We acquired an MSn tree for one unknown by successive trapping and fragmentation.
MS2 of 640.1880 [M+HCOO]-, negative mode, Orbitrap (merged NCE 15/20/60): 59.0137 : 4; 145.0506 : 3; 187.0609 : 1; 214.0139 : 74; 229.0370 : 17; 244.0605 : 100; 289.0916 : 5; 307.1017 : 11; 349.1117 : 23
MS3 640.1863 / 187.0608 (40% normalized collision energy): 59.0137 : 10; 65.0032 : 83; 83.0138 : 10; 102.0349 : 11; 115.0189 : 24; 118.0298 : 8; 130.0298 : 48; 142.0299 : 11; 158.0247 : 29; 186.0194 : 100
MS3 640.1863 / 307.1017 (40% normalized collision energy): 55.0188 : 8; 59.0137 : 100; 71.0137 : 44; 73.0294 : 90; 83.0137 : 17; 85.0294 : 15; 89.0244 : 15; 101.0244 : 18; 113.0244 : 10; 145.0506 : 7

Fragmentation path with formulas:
C28H34NO16-, minus C20H23NO11 gives C8H11O5-
C28H34NO16-, minus C16H15NO7 gives C12H19O9-
Which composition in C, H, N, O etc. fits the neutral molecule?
C27H33NO14
Molecule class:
Carbohydrates and carbohydrate conjugates
What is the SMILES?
COc1c2ccoc2nc2c(OC)c(OC3OC(C)C(O)C(OC4OC(CO)C(O)C(O)C4O)C3OC(C)=O)ccc12
Q: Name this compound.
Haplosidine
Which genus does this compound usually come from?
Haplophyllum
